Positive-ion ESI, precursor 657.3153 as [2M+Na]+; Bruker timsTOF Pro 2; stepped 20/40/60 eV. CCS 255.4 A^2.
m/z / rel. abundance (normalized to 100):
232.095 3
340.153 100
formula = C18H23NO4
rdbe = 8
name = 3-({bicyclo[3.1.0]hexan-6-yl}formamido)-2-[(2-methoxyphenyl)methyl]propanoic acid
smiles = COc1ccccc1CC(CNC(=O)C1C2CCCC21)C(=O)O
